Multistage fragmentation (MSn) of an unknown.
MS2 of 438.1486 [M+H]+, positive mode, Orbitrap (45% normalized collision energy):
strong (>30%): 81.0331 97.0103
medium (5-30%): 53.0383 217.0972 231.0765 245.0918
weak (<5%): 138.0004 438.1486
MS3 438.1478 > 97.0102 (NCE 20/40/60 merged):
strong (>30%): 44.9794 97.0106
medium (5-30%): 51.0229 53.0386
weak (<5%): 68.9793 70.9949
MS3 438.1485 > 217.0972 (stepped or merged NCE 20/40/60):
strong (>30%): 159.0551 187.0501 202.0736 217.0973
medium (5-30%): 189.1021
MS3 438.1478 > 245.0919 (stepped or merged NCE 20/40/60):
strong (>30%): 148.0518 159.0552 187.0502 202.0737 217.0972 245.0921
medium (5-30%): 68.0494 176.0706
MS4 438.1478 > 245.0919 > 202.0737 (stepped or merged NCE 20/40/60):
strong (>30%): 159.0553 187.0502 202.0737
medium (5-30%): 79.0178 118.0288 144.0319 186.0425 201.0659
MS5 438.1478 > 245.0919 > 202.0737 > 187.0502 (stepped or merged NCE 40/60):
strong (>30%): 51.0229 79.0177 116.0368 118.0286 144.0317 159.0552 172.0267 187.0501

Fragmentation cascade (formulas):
C23H24N3O4S+ -(C18H19N3O4)-> C5H5S+
C23H24N3O4S+ -(C11H11NO2S)-> C12H13N2O2+
C23H24N3O4S+ -(C10H11NOS)-> C13H13N2O3+ -(C2H3O)-> C11H10N2O2+ -(CH3)-> C10H7N2O2+
{"formula": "C23H23N3O4S", "smiles": "COc1ccc(OC)c(-c2cc(C(=O)N(Cc3ccsc3)Cc3ccco3)n(C)n2)c1"}
